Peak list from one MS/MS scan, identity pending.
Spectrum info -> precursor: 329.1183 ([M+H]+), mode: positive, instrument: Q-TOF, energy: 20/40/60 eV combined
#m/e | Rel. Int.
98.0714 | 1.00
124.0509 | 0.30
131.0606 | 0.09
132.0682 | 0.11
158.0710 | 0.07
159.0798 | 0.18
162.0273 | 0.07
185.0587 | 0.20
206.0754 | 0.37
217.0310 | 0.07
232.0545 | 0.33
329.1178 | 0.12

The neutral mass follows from [M+H]+ as 329.1183 - 1.0073 = 328.1110 Da.
Filtering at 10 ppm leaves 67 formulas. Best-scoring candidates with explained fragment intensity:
C15H16N6OS +1.2 ppm, 98%
C12H17FN6O2S -2.3 ppm, 98%
C14H18ClFN4O2 +2.4 ppm, 98%
C13H18FN4O3P +3.0 ppm, 98%
C13H21N4O2PS -3.8 ppm, 98%
Result: C15H16N6OS (+1.2 ppm, RDBE 11). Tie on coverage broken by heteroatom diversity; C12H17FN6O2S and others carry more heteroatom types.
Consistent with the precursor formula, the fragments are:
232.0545 C11H10N3OS+, loss of C4H7N3
217.0310 C8H5N6S+, loss of C7H12O
206.0754 C10H12N3S+, loss of C5H5N3O
124.0509 C5H6N3O+, loss of C10H11N3S
98.0714 C4H8N3+, loss of C11H9N3OS
Structural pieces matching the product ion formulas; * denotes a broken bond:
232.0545 *C(=O)Nc1c(SC)cnn1-c1ccccc1
206.0754 *Nc1c(SC)cnn1-c1ccccc1
124.0509 *C(=O)Nc1ccn(C)n1
98.0714 *Nc1ccn(C)n1
Our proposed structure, CSc1cnn(-c2ccccc2)c1NC(=O)Nc1ccn(C)n1, matches the formula C15H16N6OS.
